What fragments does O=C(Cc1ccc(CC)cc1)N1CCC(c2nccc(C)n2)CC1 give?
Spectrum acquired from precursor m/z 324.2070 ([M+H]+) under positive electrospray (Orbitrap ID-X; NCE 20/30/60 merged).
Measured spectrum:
big peaks [over 30%]:
178.1341; 161.1073; 119.0854; 324.2081
mid-size peaks [5 to 30%]:
176.1184; 91.0540; 146.0838
small peaks [up to 5%]:
132.0681
